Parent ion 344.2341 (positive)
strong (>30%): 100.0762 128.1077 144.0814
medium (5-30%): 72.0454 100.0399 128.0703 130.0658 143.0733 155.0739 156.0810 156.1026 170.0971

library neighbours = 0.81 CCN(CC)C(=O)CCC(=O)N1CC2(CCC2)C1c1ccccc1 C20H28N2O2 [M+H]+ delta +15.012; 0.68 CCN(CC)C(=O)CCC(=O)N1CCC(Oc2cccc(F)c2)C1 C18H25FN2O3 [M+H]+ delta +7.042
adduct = [M+H]+
candidate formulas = C20H29N3O2 (+2.5 ppm), C19H34ClNO2 (-2.9 ppm), C17H33ClF3N (+4.3 ppm), C13H26FN9O (+7.0 ppm), C17H33N3O2S (-7.4 ppm); 20 CHNOPSFCl formulas within 10 ppm
formula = C20H29N3O2
precursor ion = C20H30N3O2+
groups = amide, aniline nitrogen, benzene ring
smiles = CCN(CC)C(=O)CCC(=O)N1CCCN2c3ccccc3CC2C1
instrument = Bruker timsTOF Pro 2
collision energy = 60 eV
ccs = 176.4
